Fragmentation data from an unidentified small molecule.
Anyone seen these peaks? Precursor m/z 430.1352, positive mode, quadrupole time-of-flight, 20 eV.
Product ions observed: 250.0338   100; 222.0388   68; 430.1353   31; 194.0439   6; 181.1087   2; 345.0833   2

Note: [M+H]+ assumed; M = 430.1352 - 1.0073 = 429.1279 Da.
Considering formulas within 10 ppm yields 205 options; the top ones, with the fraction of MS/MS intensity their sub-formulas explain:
C19H27NO6S2 -0.1 ppm, 100%
C14H20ClN9O5 +0.8 ppm, 100%
C19H19N5O7 -1.2 ppm, 100%
C18H23NO11 +1.9 ppm, 100%
C20H20FN5O3S +1.9 ppm, 100%
Fragment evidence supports C20H20FN5O3S and C19H19N5O7 equally; accepted formula C20H20FN5O3S at +1.9 ppm with RDBE 13.
Taking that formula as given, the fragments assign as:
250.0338 C12H9FNO2S+, loss of C8H12N4O
222.0388 C11H9FNOS+, loss of C9H12N4O2
194.0439 C10H9FNS+, loss of C10H12N4O3
Structural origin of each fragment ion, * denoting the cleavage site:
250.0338 *C(=O)Cn1c(-c2ccc(F)cc2)c(C)sc1=O
222.0388 *Cn1c(-c2ccc(F)cc2)c(C)sc1=O
With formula C20H20FN5O3S, the structure that explains the spectrum is Cc1sc(=O)n(CC(=O)Nc2cnn(CC(=O)NC3CC3)c2)c1-c1ccc(F)cc1.
